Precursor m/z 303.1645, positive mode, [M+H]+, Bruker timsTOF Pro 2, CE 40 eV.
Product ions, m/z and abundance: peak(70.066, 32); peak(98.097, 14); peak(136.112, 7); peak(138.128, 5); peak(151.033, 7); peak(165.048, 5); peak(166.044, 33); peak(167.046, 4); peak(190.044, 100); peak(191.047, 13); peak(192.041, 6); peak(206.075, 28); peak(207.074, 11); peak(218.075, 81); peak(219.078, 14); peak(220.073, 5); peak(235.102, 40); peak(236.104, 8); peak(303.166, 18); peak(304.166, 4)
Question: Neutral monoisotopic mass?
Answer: 302.1565
Question: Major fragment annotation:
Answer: 235.102 C11H15N4S+; 218.075 C11H12N3S+; 190.044 C9H8N3S+; 166.044 C7H8N3S+; 70.066 C4H8N+
Question: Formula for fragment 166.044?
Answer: C7H8N3S+
Question: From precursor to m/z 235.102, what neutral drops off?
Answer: C5H8
Question: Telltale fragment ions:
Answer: 70.066 = pyrrolinium (proline/pyrrolidine immonium)
Question: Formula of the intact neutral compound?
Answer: C16H22N4S
Question: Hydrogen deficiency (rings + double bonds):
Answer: 8
Question: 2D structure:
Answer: C1C(Nc2ncnc3c(C)csc23)CCN1C1CCCC1
